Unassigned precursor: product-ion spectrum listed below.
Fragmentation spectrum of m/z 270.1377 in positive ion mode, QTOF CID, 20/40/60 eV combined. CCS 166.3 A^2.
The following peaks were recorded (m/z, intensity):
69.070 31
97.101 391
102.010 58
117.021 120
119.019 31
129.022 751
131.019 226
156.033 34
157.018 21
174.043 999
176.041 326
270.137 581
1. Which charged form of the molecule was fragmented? [M+H]+
2. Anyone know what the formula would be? C13H20ClN3O
3. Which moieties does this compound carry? amide, pyrazole, aryl chloride
4. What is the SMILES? Cc1c(Cl)cnn1CC(=O)NC1CCCCC1C
5. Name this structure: 2-(4-chloro-5-methyl-1H-pyrazol-1-yl)-N-(2-methylcyclohexyl)acetamide
